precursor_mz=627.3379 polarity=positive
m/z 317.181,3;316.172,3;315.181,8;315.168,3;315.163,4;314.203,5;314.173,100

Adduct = [2M+H]+
Formula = C15H19N7O
Precursor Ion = C30H39N14O2+
Instrument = Bruker timsTOF Pro 2
Collision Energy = 40 eV
Ccs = 225.2
